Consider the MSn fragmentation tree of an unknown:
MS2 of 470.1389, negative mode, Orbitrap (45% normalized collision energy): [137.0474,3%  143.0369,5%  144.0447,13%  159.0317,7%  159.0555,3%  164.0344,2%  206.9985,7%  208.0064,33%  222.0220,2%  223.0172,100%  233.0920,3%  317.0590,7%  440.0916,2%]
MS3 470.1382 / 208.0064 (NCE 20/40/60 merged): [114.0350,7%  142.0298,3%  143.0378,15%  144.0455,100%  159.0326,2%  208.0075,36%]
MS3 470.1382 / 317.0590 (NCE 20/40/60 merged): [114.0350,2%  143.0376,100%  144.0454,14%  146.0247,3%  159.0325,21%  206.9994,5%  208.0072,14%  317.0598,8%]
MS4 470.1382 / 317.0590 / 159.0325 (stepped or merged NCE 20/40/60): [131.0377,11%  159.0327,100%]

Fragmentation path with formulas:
C23H24N3O6S-, minus C14H18N2O3 gives C9H6NO3S-
C23H24N3O6S-, minus C8H11NO2 gives C15H13N2O4S-, minus C6H8NO2S gives C9H5NO2-
ADDUCT: [M-H]-
FORMULA: C23H25N3O6S
NAME: N-(2,4-dimethoxyphenyl)-1-[(2-oxo-1,2-dihydroquinolin-6-yl)sulfonyl]piperidine-4-carboxamide
SMILES: COc1ccc(NC(=O)C2CCN(S(=O)(=O)c3ccc4[nH]c(=O)ccc4c3)CC2)c(OC)c1
